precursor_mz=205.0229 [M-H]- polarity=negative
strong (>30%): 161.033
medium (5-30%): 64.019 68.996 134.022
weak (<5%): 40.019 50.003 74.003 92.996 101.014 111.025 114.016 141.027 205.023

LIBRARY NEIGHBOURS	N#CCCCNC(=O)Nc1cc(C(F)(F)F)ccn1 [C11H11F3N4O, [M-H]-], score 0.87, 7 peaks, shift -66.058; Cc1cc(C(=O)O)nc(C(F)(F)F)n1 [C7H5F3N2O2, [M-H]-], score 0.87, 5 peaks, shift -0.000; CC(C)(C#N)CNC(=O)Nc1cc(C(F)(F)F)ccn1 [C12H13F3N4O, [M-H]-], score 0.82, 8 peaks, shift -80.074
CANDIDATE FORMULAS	C7H5F3N2O2 (-0.7 ppm), C8H9F2O2P (-3.1 ppm), C9H9ClF2O (-4.0 ppm), C10H4F2N2O (+4.9 ppm); 6 CHNOPSFCl formulas within 5 ppm
FORMULA	C7H5F3N2O2
RDBE	5
SMILES	Nc1nccc(C(F)(F)F)c1C(=O)O
NAME	2-AMINO-4-(TRIFLUOROMETHYL)NICOTINIC ACID
INSTRUMENT	Orbitrap ID-X, MSn scans merged into one pseudo-MS2
COLLISION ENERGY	stepped or merged NCE 15/20/40/60
